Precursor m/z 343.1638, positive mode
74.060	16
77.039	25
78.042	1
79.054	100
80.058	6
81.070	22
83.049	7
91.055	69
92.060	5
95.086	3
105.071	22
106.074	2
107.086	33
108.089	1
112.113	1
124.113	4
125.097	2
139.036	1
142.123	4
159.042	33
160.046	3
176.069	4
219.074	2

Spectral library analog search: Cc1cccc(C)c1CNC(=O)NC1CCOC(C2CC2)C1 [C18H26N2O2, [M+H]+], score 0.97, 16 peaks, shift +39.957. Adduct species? [M+H]+. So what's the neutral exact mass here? 342.1555. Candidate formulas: C17H21F3N2O2 (+3.0 ppm), C16H32Cl2OS (+4.2 ppm), C14H22N4O6 (+7.6 ppm); 54 CHNOPSFCl formulas within 10 ppm. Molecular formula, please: C17H21F3N2O2. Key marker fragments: 91.055 = benzyl/tropylium, 77.039 = phenyl. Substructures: urea, benzene ring, aryl fluoride. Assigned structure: O=C(NCCc1cc(F)c(F)c(F)c1)NC1CCOC(C2CC2)C1. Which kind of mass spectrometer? Bruker timsTOF Pro 2. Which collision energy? 40 eV. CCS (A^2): 171.6.
